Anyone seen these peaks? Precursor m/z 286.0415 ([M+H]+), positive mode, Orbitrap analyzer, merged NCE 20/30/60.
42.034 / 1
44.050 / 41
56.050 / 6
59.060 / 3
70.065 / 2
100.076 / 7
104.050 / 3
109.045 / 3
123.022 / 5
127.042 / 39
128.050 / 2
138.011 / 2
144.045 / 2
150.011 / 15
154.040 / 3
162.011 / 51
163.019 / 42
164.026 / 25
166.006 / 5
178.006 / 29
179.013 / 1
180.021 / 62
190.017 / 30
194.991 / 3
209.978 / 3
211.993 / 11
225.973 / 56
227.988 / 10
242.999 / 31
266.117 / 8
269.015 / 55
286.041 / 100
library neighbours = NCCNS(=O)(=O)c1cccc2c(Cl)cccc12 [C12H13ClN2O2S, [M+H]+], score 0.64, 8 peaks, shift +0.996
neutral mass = 285.0339
candidate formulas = C11H9ClF5N (-0.5 ppm), C11H12ClN3O2S (+1.2 ppm), C10H12N3O3PS (+1.8 ppm), C9H8FN5O3S (+3.6 ppm), C6H7ClF3N7O (-3.7 ppm); 21 CHNOPSFCl formulas within 5 ppm
formula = C11H12ClN3O2S
fragments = 269.015 C11H10ClN2O2S+; 225.973 C9H5ClNO2S+; 162.011 C9H5ClN+
class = Organoheterocyclic compounds > Isoquinolines and derivatives
smiles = NCCNS(=O)(=O)c1ccc(Cl)c2ccncc12
